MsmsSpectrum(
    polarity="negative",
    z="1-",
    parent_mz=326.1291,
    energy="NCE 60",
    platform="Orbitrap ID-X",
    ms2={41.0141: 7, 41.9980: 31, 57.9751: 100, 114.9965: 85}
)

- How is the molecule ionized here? [M-H]-
- Molecular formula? C13H21N5O3S
- SMILES: c1(SCC(=O)NC(=O)NC)nnc(CN2CCC(C)CC2)o1
